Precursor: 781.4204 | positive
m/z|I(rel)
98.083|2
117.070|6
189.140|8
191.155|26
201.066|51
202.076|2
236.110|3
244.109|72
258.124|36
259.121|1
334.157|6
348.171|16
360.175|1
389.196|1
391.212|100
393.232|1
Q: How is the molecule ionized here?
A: [2M+H]+
Q: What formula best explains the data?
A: C23H26N4O2
Q: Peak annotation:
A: 391.212 C23H27N4O2+; 348.171 C21H22N3O2+; 334.157 C20H20N3O2+; 258.124 C14H16N3O2+; 244.109 C13H14N3O2+; 201.066 C11H9N2O2+; 191.155 C12H19N2+; 189.140 C12H17N2+
Q: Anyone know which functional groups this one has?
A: amide, methoxy, tertiary amine, benzene ring, piperazine, pyrazole
Q: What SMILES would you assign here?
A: COc1ccc(-c2cc(C(=O)N3CCN(C)CC3Cc3ccccc3)[nH]n2)cc1
Q: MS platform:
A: Bruker timsTOF Pro 2
Q: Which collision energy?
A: 60 eV
Q: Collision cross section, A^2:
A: 285.4
